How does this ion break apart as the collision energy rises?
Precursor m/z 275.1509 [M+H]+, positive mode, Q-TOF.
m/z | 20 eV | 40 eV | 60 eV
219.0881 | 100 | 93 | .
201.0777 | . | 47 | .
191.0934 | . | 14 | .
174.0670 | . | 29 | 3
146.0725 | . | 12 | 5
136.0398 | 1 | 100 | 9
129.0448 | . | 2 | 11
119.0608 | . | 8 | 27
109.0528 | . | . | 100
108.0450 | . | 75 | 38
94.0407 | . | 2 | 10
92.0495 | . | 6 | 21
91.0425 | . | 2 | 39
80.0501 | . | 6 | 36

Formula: C14H18N4O2
Name: N-(1-tert-butyl-1H-pyrazol-4-yl)-2-hydroxy-6-methylpyridine-4-carboxamide
Smiles: Cc1cc(C(=O)Nc2cnn(C(C)(C)C)c2)cc(O)n1
